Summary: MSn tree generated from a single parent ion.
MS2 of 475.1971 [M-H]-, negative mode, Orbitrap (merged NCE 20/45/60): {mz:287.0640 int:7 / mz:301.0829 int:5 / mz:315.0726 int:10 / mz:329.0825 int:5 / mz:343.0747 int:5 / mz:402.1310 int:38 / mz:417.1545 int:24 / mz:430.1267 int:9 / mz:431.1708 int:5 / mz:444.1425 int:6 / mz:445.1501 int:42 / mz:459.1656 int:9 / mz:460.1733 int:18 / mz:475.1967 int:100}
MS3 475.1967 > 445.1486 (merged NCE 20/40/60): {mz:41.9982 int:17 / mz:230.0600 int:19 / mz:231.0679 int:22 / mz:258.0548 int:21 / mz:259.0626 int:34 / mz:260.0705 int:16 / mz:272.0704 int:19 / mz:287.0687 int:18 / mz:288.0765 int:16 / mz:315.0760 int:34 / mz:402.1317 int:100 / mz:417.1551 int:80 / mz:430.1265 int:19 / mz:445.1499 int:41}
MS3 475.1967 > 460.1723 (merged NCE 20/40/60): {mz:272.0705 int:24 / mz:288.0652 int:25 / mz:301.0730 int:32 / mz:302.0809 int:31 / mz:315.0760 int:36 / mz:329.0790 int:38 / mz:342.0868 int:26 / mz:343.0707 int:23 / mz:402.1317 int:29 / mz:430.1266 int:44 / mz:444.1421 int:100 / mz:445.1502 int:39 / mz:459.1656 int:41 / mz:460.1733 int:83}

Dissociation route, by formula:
C26H27N4O5- -(C2H6)-> C24H21N4O5-
C26H27N4O5- -(CH3)-> C25H24N4O5-
FORMULA	C26H28N4O5
SMILES	COCCCNC(=O)c1cc(-c2ccc(OC)c(OC)c2)nc2n[nH]c(-c3ccc(OC)cc3)c12
